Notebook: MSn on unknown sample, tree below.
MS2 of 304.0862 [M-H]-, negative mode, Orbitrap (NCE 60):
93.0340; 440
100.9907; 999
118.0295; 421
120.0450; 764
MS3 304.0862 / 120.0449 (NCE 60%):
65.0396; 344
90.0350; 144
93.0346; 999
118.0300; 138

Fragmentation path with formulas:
C15H15ClN3O2-, minus C8H9ClN2O gives C7H6NO-
1. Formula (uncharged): C15H16ClN3O2
2. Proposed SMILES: c1c(Cl)cnn1C(C)C(=O)NC1CCOc2ccccc21
